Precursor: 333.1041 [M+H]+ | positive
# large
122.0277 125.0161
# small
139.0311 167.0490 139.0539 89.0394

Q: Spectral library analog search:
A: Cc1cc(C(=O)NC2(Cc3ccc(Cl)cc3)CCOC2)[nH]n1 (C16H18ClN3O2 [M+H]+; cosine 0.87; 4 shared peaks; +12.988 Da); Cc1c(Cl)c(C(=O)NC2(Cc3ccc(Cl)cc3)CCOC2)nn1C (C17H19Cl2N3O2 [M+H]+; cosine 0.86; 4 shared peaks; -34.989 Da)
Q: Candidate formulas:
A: C14H21ClN2O3S (+2.1 ppm), C17H17ClF4 (+4.0 ppm), C9H21N2O9P (-4.9 ppm), C12H18ClFN6S (-5.4 ppm); 82 CHNOPSFCl formulas within 10 ppm
Q: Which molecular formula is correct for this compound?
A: C14H21ClN2O3S
Q: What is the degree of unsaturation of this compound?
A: 5
Q: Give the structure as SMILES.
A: CC(NS(C)(=O)=O)C(=O)NC(C)(C)Cc1ccccc1Cl
Q: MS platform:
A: Bruker timsTOF Pro 2
Q: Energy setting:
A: 40 eV
Q: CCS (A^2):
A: 170.5
